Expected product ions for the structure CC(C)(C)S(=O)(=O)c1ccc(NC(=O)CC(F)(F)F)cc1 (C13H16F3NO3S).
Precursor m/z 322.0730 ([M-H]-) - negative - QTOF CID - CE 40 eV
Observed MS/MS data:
108.9902 3 C3F3O-
117.0223 5 C7H3NO-
118.0298 40 C7H4NO-
134.0245 5
155.0048 7 C6H5NO2S-
181.0343 7
181.9917 45 C7H4NO3S-
201.0409 100
205.9917 2
217.0359 8
238.0533 4 C11H12NO3S-
CCS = 170.4
